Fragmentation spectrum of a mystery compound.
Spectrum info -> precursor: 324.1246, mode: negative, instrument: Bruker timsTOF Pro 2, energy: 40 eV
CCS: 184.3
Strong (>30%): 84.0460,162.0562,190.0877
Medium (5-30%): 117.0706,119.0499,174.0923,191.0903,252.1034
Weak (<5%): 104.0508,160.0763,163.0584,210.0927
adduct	[M-H]-
neutral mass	325.1314
precursor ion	C19H18NO4-
fragments	190.0877 C11H12NO2-; 162.0562 C9H8NO2-; 119.0499 C8H7O-; 117.0706 C9H9-; 84.0460 C4H6NO-
formula	C19H19NO4
rdbe	11
groups	carboxylic acid; amide; benzene ring
name	rac-4-({[(2R,3R)-2-phenyloxolan-3-yl]formamido}methyl)benzoic acid
smiles	O=C(O)c1ccc(CNC(=O)C2CCOC2c2ccccc2)cc1
